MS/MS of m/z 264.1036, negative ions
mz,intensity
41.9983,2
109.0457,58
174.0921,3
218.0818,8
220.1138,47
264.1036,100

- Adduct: [M-H]-
- Formula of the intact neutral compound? C14H16FNO3
- SMILES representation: Cc1ccc(C(=O)N2CCC(C)(C(=O)O)C2)c(F)c1
- Which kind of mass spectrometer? Orbitrap ID-X
- Which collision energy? 20% (normalized)
